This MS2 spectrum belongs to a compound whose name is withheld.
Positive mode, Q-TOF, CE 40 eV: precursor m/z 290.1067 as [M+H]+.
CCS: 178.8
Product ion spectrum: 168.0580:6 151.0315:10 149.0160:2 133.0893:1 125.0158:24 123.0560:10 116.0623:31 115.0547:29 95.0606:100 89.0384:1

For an [M+H]+ ion, the uncharged species has mass 290.1067 - 1.0073 = 289.0994 Da.
Within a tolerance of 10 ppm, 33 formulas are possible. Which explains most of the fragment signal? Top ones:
C13H15N5OS -1.1 ppm, 100%
C10H13F2N5O3 +2.7 ppm, 100%
C15H16ClN3O +4.3 ppm, 100%
C14H16N3O2P +4.9 ppm, 100%
C13H12FN5O2 +6.6 ppm, 100%
Fragment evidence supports C15H16ClN3O and C13H15N5OS equally; accepted formula C15H16ClN3O at +4.3 ppm with RDBE 9.
Main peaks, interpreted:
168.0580 C9H11ClN+, loss of C6H6N2O
151.0315 C9H8Cl+, loss of C6H9N3O
125.0158 C7H6Cl+, loss of C8H11N3O; chlorobenzyl
123.0560 C6H7N2O+, loss of C9H10ClN
116.0623 C9H8+, loss of C6H9ClN3O
115.0547 C9H7+, loss of C6H10ClN3O
95.0606 C5H7N2+, loss of C10H10ClNO
Substructure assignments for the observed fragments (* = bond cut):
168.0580 *NC1CC1c1cccc(Cl)c1
151.0315 *C1CC1c1cccc(Cl)c1
125.0158 *C(*)c1cccc(Cl)c1
123.0560 *C(=O)Cc1cnn(C)c1
Assigned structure Cn1cc(CC(=O)NC2CC2c2cccc(Cl)c2)cn1; molecular formula C15H16ClN3O.
